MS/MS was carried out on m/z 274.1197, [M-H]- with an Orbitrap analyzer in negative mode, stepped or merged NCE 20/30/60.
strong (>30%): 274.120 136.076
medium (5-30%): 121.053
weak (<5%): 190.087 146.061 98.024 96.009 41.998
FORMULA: C14H17N3O3
PRECURSOR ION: C14H16N3O3-
FRAGMENTS: 190.087 C11H12NO2-; 136.076 C8H10NO-; 121.053 C7H7NO-; 41.998 CNO-
SMILES: CCc1ccc(O)c(NC(=O)CCc2nc(C)no2)c1
